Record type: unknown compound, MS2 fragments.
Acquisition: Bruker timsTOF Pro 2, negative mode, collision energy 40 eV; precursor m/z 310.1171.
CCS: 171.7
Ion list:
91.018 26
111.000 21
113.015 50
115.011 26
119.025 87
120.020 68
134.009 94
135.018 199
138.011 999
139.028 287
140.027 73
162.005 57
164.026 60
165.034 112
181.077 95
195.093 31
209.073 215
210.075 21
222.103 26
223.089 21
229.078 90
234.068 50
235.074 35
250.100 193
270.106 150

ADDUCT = [M-H]-
NEUTRAL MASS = 311.1245
FORMULA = C15H16F3N3O
RDBE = 8
NAME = N-[1-(2-methylphenyl)propan-2-yl]-5-(trifluoromethyl)-1H-imidazole-4-carboxamide
SMILES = Cc1ccccc1CC(C)NC(=O)c1nc[nH]c1C(F)(F)F
